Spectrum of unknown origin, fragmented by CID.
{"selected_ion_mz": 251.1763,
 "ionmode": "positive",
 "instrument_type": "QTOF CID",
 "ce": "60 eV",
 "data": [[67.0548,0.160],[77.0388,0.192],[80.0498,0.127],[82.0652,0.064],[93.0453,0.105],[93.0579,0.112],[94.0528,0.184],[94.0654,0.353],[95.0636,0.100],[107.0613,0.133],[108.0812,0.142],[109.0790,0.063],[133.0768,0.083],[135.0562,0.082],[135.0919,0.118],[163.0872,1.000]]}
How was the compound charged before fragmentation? [M+H]+. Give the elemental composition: C14H22N2O2. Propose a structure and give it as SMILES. Cc1nc(C(=O)OCC(C)(C)C)c2n1CCCC2.
